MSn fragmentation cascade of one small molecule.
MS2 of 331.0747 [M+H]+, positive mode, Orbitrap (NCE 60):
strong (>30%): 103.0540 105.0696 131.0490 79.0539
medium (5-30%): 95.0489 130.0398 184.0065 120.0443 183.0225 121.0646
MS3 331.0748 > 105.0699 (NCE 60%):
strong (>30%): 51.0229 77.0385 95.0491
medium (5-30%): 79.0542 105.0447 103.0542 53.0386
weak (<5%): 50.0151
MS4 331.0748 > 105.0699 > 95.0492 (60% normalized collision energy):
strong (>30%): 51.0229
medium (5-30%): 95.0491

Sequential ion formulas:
C16H15N2O4S+ -(C8H6N2O4S)-> C8H9+
1. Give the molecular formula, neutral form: C16H14N2O4S
2. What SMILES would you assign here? N#Cc1ccccc1S(=O)(=O)NCCc1cccc(C(=O)O)c1
